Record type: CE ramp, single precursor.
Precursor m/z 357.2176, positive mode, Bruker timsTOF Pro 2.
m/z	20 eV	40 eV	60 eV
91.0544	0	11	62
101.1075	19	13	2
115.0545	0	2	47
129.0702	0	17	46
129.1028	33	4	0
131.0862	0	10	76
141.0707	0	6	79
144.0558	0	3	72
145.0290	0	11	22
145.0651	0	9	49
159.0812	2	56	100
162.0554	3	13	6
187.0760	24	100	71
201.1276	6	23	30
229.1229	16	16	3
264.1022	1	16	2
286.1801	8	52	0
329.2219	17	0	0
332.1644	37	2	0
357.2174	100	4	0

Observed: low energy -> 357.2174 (C21H29N2O3+) base peak; high energy -> 159.0812 (C11H11O+) base peak.
Question: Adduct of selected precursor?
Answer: [M+H]+
Question: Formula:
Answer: C21H28N2O3
Question: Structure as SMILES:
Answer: CC(C)c1ccc2c(c1)C1(CCO2)CC1C(=O)N1CCCNC(=O)C1C
